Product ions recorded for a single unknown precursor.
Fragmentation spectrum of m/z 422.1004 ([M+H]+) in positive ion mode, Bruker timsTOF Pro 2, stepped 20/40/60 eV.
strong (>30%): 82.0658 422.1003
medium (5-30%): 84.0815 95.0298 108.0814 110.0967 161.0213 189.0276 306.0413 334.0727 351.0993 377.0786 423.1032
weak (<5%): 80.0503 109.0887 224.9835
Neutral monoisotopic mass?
421.0919
Precursor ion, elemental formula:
C16H19F3N3O5S+
Interpreted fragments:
351.0993 C14H18F3N2O3S+, 334.0727 C14H15F3NO3S+, 161.0213 C7H4F3O+, 84.0815 C5H10N+, 82.0658 C5H8N+
Propose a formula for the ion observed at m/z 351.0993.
C14H18F3N2O3S+
Neutral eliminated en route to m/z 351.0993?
C2HNO2
Diagnostic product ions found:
84.0815 = tetrahydropyridinium (piperidine type)
Candidate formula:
C16H18F3N3O5S
Unsaturation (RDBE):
8
Functional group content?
imide, sulfonamide, urea, benzene ring, piperidine, trifluoromethyl
Which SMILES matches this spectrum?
CC1(C2CCN(S(=O)(=O)c3cccc(OC(F)(F)F)c3)CC2)NC(=O)NC1=O
